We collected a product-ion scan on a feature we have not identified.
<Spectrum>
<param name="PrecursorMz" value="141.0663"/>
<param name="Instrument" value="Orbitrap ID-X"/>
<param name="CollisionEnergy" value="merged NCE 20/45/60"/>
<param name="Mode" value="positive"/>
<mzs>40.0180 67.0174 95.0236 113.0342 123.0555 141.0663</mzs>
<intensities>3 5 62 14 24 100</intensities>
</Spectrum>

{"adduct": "[M+H]+", "formula": "C6H8N2O2", "groups": "carboxylic acid, pyrazole", "smiles": "CCn1ccc(C(=O)O)n1", "name": "1-Ethyl-1H-pyrazole-3-carboxylic acid"}
